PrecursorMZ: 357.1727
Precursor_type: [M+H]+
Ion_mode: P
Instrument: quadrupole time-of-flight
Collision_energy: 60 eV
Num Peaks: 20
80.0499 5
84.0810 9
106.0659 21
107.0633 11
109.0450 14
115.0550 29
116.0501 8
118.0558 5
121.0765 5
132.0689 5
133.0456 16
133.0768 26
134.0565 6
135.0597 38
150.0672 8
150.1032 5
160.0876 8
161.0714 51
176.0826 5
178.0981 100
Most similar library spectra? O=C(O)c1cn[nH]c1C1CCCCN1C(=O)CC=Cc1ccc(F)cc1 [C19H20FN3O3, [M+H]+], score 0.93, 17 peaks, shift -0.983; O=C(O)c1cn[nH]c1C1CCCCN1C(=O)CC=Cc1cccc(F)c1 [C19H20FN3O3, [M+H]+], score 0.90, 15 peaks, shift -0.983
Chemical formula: C19H21FN4O2
Fragment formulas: 178.0981 C9H12N3O+; 161.0714 C9H9N2O+; 135.0597 C9H8F+; 133.0456 C9H6F+; 109.0450 C7H6F+
Structure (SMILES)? NC(=O)c1cn[nH]c1C1CCCCN1C(=O)CC=Cc1cccc(F)c1
